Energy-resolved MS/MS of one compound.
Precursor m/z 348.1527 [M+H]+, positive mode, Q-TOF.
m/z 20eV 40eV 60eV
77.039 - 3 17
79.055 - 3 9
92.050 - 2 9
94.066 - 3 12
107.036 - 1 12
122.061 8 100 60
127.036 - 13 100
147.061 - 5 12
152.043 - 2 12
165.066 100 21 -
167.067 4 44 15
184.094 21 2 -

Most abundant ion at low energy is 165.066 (C8H9N2O2+); at high energy it is 127.036 (C7H5F2+).
1. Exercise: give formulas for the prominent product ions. 184.094 C10H12F2N+, 167.067 C10H9F2+, 165.066 C8H9N2O2+, 152.043 C9H6F2+, 147.061 C10H8F+, 127.036 C7H5F2+, 107.036 C6H5NO+, 94.066 C6H8N+
2. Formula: C18H19F2N3O2
3. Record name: 2-(3,4-difluorophenyl)-N-[(6-methoxypyridin-2-yl)methyl]pyrrolidine-1-carboxamide
4. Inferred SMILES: COc1cccc(CNC(=O)N2CCCC2c2ccc(F)c(F)c2)n1
